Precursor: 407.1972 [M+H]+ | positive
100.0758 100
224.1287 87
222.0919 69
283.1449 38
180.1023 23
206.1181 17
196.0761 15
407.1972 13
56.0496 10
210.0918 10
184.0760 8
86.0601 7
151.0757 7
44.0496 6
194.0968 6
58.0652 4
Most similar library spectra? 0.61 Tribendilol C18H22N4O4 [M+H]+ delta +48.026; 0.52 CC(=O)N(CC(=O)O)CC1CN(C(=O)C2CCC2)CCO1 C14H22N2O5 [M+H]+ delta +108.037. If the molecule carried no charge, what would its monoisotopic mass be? 406.1893. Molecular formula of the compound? C24H26N2O4. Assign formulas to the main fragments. 224.1287 C12H18NO3+; 222.0919 C15H12NO+; 100.0758 C5H10NO+. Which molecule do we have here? carvedilol. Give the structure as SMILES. COc1ccccc1OCCNCC(O)COc1cccc2[nH]c3ccccc3c12. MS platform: Orbitrap ID-X. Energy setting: NCE 30.
